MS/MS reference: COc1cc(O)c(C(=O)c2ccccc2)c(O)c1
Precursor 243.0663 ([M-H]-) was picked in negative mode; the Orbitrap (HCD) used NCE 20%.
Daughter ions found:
strong (>30%): 243.065
medium (5-30%): 165.018
weak (<5%): 228.042 227.034
